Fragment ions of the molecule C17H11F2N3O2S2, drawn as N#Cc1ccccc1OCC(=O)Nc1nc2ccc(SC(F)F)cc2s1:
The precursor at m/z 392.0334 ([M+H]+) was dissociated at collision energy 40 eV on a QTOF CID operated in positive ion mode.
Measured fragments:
[245.0017, 100] [231.9940, 80]
[233.0008, 47] [132.0455, 39]
[180.9897, 31] [195.0051, 31]
[193.9974, 23] [258.9808, 18]
[246.9977, 12] [233.9893, 10]
[104.0500, 10] [120.0453, 8]
[102.0346, 7] [183.0052, 7]
[196.0022, 6] [234.9957, 5]
[392.0339, 4]
